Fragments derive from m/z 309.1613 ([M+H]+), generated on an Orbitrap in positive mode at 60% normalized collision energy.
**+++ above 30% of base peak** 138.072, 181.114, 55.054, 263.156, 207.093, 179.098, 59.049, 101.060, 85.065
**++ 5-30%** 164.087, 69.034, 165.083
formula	C16H21FN2O3
